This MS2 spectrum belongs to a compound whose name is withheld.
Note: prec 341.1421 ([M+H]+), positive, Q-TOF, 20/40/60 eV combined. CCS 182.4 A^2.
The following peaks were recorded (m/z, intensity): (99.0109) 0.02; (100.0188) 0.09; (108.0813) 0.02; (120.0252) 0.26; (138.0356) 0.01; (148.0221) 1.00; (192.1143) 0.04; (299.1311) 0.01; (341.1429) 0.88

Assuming [M+H]+, what neutral mass results? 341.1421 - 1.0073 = 340.1348 Da.
10 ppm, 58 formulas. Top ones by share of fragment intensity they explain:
C15H18F2N4O3 +0.4 ppm, 100%
C11H17FN10S +1.7 ppm, 100%
C18H17FN4O2 +3.7 ppm, 100%
The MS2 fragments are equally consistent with C18H17FN4O2 and with C15H18F2N4O3; C18H17FN4O2 is the formula (+3.7 ppm, RDBE 12).
MS2 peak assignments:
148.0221 C8H3FNO+, loss of C10H15N3O
120.0252 C7H3FN+, loss of C11H15N3O2
Fragments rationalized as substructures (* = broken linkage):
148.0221 *C(=O)c1ccc(F)c(C#N)c1
120.0252 *c1ccc(F)c(C#N)c1
Here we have 5-[(3aR,6aR)-3a-(5-methyl-1,3,4-oxadiazol-2-yl)-octahydrocyclopenta[c]pyrrole-2-carbonyl]-2-fluorobenzonitrile, C18H17FN4O2, whose SMILES is Cc1nnc(C23CCCC2CN(C(=O)c2ccc(F)c(C#N)c2)C3)o1.
